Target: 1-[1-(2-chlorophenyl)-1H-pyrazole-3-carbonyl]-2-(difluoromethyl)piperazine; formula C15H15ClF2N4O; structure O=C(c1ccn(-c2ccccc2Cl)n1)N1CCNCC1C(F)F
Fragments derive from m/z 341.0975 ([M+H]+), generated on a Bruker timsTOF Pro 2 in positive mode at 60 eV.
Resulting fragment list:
142.0530,1.000; 205.0169,0.361 "C10H6ClN2O+"; 115.0420,0.169; 114.0343,0.139; 141.0451,0.131 "C9H5N2+"; 111.0001,0.083 "C6H4Cl+"; 150.0110,0.077; 170.0478,0.046; 138.0109,0.029; 123.0000,0.026; 75.0231,0.021 "C6H3+"; 143.0370,0.021
Collision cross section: 173.9
